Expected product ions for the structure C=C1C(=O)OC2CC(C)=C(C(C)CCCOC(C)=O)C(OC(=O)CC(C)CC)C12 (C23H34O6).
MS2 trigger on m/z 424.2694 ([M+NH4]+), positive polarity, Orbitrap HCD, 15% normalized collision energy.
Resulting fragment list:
175.076:223[C11H11O2+] 185.133:999[C14H17+] 195.117:159 213.128:509[C15H17O+] 231.138:345[C15H19O2+] 245.154:306[C16H21O2+] 291.160:700[C17H23O4+] 319.191:194[C19H27O4+]
